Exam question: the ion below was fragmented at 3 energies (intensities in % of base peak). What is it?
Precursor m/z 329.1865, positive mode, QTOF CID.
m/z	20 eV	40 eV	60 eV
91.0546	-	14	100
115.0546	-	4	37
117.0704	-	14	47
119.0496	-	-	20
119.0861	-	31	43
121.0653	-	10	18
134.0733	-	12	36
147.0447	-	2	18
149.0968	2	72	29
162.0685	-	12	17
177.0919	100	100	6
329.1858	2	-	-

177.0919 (C11H13O2+) dominates at low energy and 91.0546 (C7H7+) at high energy.
1. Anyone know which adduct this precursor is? [M+H]+
2. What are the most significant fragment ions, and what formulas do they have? 177.0919 C11H13O2+; 162.0685 C10H10O2+; 149.0968 C10H13O+; 147.0447 C9H7O2+; 134.0733 C9H10O+; 121.0653 C8H9O+; 119.0861 C9H11+; 119.0496 C8H7O+
3. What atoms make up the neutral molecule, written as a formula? C19H24N2O3
4. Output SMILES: COc1cc(CNCc2noc3c2CCCC3)c2c(c1)CC(C)O2
